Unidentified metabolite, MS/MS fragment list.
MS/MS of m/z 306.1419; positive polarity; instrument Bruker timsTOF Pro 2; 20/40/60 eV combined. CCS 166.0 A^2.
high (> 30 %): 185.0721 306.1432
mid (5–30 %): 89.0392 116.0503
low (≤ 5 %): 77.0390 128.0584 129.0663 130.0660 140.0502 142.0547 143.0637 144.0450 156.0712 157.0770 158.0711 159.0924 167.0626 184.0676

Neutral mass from [M+H]+: 306.1419 - 1.0073 = 305.1346 Da.
A 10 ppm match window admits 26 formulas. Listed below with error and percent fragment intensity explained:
C11H15N9O2 -0.8 ppm, 96%
C16H17F2N3O +2.1 ppm, 97%
C9H14F3N9 +7.2 ppm, 93%
C15H19N3O4 -9.6 ppm, 95%
The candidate C16H17F2N3O wins on explained fragment intensity; error +2.1 ppm, RDBE 9.
Annotated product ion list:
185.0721 C11H9N2O+, loss of C5H9F2N
130.0660 C6H9FNO+, loss of C10H9FN2
116.0503 C5H7FNO+, loss of C11H11FN2
Portions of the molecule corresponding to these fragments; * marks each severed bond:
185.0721 *C(=O)c1cc(C)n(-c2ccccc2)n1
The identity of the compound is N(CC(F)F)(C(=O)c1cc(C)n(-c2ccccc2)n1)C1CC1, formula C16H17F2N3O.
